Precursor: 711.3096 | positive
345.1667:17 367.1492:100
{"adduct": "[2M+Na]+", "neutral_mass": "344.1597", "formula": "C16H20N6O3", "fragments": "367.1492 C16H20N6NaO3+", "instrument": "Bruker timsTOF Pro 2", "collision_energy": "stepped 20/40/60 eV", "ccs": "253.9"}
